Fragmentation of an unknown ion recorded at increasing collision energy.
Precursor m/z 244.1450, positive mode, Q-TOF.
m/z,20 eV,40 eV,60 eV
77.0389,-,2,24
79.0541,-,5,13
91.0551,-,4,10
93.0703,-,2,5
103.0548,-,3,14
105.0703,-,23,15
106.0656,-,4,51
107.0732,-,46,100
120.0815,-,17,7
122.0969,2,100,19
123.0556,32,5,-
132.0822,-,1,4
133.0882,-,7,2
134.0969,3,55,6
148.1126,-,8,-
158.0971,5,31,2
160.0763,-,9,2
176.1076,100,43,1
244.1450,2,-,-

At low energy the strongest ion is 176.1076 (C11H14NO+), but at high energy 107.0732 (C7H9N+) outgrows it.
Question: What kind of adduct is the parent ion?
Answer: [M+H]+
Question: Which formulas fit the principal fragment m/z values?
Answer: 176.1076 C11H14NO+; 158.0971 C11H12N+; 134.0969 C9H12N+; 123.0556 C6H7N2O+; 122.0969 C8H12N+; 120.0815 C8H10N+; 107.0732 C7H9N+; 106.0656 C7H8N+
Question: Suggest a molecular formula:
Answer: C14H17N3O
Question: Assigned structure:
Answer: Cc1ccc(NC(=O)CCn2cccn2)cc1C
